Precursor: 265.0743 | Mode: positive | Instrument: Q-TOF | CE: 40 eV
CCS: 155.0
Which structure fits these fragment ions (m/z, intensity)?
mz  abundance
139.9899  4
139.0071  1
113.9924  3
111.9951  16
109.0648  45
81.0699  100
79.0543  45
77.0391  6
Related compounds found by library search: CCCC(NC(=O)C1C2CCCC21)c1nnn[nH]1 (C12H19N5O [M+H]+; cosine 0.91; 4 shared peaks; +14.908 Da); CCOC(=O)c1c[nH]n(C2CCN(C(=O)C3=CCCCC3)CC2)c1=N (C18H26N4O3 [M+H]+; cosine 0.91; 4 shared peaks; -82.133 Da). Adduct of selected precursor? [M+H-CH3OH]+. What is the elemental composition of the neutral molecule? C14H17ClN2O3. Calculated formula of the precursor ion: C13H14ClN2O2+. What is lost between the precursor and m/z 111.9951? C8H11NO2. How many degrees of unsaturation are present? 7. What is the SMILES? c1(C(=O)NC2CCCCC2C(=O)OC)ccc(Cl)cn1.
